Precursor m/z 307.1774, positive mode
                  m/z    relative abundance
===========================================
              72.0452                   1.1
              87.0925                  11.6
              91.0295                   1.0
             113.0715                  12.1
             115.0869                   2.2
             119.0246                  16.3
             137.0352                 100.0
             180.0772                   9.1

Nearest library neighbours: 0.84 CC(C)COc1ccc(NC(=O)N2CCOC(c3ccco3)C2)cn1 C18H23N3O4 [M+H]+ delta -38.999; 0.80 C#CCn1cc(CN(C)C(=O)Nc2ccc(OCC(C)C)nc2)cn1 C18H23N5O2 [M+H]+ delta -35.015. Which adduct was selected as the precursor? [M+H]+. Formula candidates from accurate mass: C12H23FN4O4 (-0.7 ppm), C15H22N4O3 (+3.0 ppm), C15H30O2S2 (+4.6 ppm), C14H26O7 (+7.4 ppm), C15H25ClF2N2 (+8.8 ppm); 16 CHNOPSFCl formulas within 10 ppm. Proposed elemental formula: C15H22N4O3. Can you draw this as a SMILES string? CC(C)COc1ccc(NC(=O)N2CCNC(=O)C2C)cn1. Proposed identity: 2-methyl-N-[6-(2-methylpropoxy)pyridin-3-yl]-3-oxopiperazine-1-carboxamide. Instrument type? Bruker timsTOF Pro 2. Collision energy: 40 eV. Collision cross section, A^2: 184.8.
